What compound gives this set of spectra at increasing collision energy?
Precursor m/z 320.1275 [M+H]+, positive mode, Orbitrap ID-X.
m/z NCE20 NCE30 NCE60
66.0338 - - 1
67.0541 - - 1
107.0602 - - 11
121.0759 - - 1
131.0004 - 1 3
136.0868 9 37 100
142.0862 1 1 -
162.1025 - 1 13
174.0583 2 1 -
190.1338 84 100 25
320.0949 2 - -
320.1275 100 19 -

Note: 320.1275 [C15H19ClN5O+] is the top peak at low CE, replaced by 136.0868 [C7H10N3+] once the energy is high.
FRAGMENTS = 190.1338 C11H16N3+, 162.1025 C9H12N3+, 136.0868 C7H10N3+, 107.0602 C6H7N2+
FORMULA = C15H18ClN5O
SMILES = Cc1cc(N2CCC(Oc3ncc(Cl)cn3)CC2)nc(C)n1
